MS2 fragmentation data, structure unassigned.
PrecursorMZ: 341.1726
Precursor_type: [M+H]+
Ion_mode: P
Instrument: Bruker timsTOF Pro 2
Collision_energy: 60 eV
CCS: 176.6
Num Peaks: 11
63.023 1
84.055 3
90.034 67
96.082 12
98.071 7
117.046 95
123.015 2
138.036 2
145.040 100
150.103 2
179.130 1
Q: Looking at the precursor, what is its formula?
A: C17H21N6O2+
Q: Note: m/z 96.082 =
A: C6H10N+
Q: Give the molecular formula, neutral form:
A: C17H20N6O2
Q: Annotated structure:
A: Cn1cnnc1CC1(O)CCCN(C(=O)c2cccc3cn[nH]c23)C1
